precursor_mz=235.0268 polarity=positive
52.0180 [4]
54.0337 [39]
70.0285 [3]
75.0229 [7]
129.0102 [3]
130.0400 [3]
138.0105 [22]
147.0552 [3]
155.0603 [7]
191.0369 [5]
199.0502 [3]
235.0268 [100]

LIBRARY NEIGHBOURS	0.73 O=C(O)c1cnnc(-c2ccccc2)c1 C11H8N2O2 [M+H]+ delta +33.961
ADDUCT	[M+H]+
FORMULA	C11H7ClN2O2
SMILES	O=C(O)c1cnc(-c2ccccc2Cl)nc1
NAME	2-(2-CHLOROPHENYL)PYRIMIDINE-5-CARBOXYLIC ACID
INSTRUMENT	Orbitrap ID-X, MSn scans merged into one pseudo-MS2
COLLISION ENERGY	NCE 20/40/45/60 merged
